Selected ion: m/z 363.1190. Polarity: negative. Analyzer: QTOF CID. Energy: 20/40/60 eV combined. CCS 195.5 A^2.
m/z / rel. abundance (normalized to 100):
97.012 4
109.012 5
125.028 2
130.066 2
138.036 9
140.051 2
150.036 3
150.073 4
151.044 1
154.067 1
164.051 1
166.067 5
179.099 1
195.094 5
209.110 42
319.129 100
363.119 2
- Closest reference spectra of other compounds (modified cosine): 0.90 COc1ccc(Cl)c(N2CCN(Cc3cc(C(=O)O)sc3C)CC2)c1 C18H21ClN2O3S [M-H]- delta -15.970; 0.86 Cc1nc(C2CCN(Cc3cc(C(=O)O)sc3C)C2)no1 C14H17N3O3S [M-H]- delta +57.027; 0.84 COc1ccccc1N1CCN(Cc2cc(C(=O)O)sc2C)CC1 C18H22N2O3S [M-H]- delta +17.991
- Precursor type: [M-H]-
- Which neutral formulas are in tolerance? C10H23ClF2N6O2S (+0.8 ppm), C18H21FN2O3S (+1.6 ppm), C13H16N8O5 (+5.2 ppm), C18H21F5S (-5.9 ppm), C10H18ClFN10O2 (-6.6 ppm); 113 CHNOPSFCl formulas within 10 ppm
- Which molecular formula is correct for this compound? C18H21FN2O3S
- Formula, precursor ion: C18H20FN2O3S-
- Enter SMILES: c1cc(N2CCN(Cc3cc(C(=O)O)sc3C)CC2)cc(OC)c1F
- What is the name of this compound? 4-{[4-(4-fluoro-3-methoxyphenyl)piperazin-1-yl]methyl}-5-methylthiophene-2-carboxylic acid
